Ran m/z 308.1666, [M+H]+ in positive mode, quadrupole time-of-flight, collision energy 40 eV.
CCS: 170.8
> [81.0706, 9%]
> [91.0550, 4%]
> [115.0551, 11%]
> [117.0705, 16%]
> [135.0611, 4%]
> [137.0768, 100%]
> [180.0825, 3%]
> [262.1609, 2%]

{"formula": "C17H22FNO3", "smiles": "c1(C)cc(F)ccc1CCNC(=O)C1CCCC(C(=O)O)C1", "name": "3-{[2-(4-fluoro-2-methylphenyl)ethyl]carbamoyl}cyclohexane-1-carboxylic acid"}
